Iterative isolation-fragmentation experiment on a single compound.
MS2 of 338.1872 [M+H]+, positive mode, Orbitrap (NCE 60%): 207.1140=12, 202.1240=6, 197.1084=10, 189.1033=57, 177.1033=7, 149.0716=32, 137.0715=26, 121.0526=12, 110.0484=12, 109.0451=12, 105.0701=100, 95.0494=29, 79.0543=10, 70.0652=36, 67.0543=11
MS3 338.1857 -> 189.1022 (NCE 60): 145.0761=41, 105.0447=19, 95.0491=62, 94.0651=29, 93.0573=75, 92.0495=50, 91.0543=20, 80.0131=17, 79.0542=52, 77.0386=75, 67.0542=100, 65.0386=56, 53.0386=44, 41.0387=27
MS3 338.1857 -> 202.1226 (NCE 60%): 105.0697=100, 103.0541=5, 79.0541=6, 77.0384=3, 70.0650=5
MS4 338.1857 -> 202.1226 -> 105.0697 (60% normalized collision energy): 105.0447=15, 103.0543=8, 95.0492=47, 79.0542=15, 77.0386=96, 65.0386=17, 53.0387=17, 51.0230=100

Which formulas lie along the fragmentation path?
C20H24N3O2+ -(C9H11NO)-> C11H13N2O+
C20H24N3O2+ -(C7H8N2O)-> C13H16NO+ -(C5H7NO)-> C8H9+
Elemental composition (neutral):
C20H23N3O2
What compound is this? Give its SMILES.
Cc1ccccc1CC(=O)N1CC(Cn2nc(C3CC3)ccc2=O)C1
